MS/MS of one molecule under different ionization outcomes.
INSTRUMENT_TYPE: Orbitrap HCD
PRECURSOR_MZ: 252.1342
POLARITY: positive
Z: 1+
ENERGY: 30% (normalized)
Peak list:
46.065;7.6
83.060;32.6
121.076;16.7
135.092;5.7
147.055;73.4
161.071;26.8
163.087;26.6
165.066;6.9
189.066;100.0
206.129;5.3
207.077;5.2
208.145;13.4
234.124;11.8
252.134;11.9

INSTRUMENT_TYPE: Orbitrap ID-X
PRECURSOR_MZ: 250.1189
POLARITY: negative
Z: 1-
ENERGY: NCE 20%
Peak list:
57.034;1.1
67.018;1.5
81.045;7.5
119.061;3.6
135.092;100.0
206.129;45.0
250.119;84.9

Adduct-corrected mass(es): 251.1269 from 252.1342 as [M+H]+, 251.1262 from 250.1189 as [M-H]-.
FORMULA	C12H17N3O3
FRAGMENTS	from the [M+H]+ precursor, 189.066 C10H9N2O2+, 163.087 C9H11N2O+, 161.071 C9H9N2O+, 147.055 C8H7N2O+, 83.060 C4H7N2+
SMILES	O=C1CCC(C(=O)O)C(c2ccnn2C)N1CC
